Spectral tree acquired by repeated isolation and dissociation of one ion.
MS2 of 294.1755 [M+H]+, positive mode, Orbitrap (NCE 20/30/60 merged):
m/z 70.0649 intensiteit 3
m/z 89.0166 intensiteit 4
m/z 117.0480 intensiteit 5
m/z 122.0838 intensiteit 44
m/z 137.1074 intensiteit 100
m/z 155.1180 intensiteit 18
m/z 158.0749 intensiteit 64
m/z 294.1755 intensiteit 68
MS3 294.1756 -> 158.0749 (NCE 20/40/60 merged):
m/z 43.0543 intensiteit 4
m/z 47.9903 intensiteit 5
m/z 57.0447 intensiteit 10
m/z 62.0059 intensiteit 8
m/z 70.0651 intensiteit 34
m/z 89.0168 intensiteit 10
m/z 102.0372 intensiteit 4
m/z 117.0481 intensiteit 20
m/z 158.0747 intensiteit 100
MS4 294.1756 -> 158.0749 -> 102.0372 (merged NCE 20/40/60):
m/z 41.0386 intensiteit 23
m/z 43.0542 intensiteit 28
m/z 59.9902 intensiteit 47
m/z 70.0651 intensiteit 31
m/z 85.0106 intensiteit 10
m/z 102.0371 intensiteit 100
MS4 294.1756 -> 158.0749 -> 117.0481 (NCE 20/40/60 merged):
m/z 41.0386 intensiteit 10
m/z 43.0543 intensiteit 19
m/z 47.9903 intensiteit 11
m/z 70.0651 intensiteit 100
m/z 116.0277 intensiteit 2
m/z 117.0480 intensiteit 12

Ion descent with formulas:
C14H24N5S+ -(C8H12N2)-> C6H12N3S+ -(C2H4N2)-> C4H8NS+
C14H24N5S+ -(C8H12N2)-> C6H12N3S+ -(C2H3N)-> C4H9N2S+
Best-fit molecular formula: C14H23N5S
Proposed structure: N(C)(Cc1cc(C(C)(C)C)n[nH]1)c1nc(CCC)ns1
